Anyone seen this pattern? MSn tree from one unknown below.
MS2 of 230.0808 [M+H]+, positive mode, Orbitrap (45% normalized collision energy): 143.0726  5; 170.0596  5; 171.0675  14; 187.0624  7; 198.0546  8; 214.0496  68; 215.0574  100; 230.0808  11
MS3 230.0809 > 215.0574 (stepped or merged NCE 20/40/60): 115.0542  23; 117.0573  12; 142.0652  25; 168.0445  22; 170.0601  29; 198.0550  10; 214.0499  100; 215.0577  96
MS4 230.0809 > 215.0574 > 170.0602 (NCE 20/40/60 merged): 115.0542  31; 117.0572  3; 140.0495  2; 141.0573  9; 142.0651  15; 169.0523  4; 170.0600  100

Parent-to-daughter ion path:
C13H12NO3+ -(CH3)-> C12H9NO3+ -(CHO2)-> C11H8NO+
Formula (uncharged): C13H11NO3
Structure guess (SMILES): COc1ccc(C(=O)O)cc1-c1ccccn1
